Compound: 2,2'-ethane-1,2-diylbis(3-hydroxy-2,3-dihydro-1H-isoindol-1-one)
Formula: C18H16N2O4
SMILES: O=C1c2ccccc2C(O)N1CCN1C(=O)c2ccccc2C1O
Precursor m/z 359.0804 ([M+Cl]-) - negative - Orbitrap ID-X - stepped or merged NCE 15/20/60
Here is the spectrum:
44.9976;71
120.0449;29
146.0242;26
323.1028;100
359.0791;28
